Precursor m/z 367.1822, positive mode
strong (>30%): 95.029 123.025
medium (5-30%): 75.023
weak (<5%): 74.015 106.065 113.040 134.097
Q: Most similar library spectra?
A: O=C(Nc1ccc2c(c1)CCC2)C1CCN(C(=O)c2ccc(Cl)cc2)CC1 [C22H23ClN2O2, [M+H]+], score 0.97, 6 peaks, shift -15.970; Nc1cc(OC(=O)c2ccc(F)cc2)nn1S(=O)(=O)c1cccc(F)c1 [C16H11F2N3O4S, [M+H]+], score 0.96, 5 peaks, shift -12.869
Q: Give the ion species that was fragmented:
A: [M+H]+
Q: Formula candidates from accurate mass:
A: C15H23FN8S (-0.3 ppm), C22H23FN2O2 (+1.5 ppm), C20H28FO3P (-3.0 ppm); 62 CHNOPSFCl formulas within 10 ppm
Q: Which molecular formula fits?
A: C22H23FN2O2
Q: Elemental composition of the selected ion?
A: C22H24FN2O2+
Q: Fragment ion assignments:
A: 123.025 C7H4FO+; 95.029 C6H4F+; 75.023 C6H3+; 74.015 C6H2+
Q: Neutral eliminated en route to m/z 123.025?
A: C15H20N2O
Q: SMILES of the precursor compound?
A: O=C(Nc1ccc2c(c1)CCC2)C1CCN(C(=O)c2ccc(F)cc2)CC1
Q: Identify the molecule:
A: N-(2,3-dihydro-1H-inden-5-yl)-1-(4-fluorobenzoyl)piperidine-4-carboxamide
Q: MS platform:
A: Bruker timsTOF Pro 2
Q: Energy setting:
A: 60 eV
Q: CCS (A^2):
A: 194.3
